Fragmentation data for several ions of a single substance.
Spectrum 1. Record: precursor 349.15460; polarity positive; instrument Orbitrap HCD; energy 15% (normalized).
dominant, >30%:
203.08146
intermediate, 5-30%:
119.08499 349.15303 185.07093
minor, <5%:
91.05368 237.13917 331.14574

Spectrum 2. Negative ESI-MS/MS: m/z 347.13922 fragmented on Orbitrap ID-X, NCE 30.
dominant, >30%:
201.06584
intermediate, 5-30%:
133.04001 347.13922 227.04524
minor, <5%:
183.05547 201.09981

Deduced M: 348.1473 from 349.15460 as [M+H]+; 348.1465 from 347.13922 as [M-H]-.
FORMULA	C21H20N2O3
FRAGMENTS	from the [M-H]- precursor, 227.04524 C12H7N2O3-; 201.06584 C11H9N2O2-; 133.04001 C7H5N2O-
SMILES	C(=O)(Nc1ccccc1NC(=O)C(CC)c1ccccc1)c1ccco1
